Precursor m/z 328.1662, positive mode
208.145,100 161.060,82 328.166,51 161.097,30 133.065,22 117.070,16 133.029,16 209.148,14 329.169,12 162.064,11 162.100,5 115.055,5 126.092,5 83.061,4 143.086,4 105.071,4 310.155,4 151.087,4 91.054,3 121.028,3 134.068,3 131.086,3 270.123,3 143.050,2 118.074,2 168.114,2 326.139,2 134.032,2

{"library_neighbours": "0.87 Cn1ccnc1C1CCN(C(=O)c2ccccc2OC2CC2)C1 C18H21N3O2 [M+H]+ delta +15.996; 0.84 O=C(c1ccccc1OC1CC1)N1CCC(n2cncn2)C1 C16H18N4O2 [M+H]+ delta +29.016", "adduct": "[M+H]+", "formula": "C18H21N3O3", "smiles": "Cc1cnn(C2C(O)CC2NC(=O)c2ccccc2OC2CC2)c1", "name": "2-cyclopropoxy-N-[(1S,2R,3R)-3-hydroxy-2-(4-methyl-1H-pyrazol-1-yl)cyclobutyl]benzamide", "instrument": "Bruker timsTOF Pro 2", "collision_energy": "20 eV", "ccs": "177.2"}
